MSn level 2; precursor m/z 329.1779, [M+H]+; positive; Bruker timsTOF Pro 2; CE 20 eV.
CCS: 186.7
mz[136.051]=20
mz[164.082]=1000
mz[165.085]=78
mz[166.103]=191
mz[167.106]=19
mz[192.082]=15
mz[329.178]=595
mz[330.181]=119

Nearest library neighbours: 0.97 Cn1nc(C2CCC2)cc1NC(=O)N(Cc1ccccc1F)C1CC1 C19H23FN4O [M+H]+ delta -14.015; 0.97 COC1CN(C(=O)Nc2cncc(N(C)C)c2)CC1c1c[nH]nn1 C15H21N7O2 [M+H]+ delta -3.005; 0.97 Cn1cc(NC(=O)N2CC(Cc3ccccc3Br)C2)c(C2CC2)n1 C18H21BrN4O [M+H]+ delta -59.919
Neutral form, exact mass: 328.1699
Chemical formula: C18H21FN4O
Can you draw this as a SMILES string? N1(C(=O)Nc2cn(C)nc2C2CC2)CCc2cc(F)cc(C)c2C1
Compound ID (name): N-(3-cyclopropyl-1-methyl-1H-pyrazol-4-yl)-6-fluoro-8-methyl-1,2,3,4-tetrahydroisoquinoline-2-carboxamide
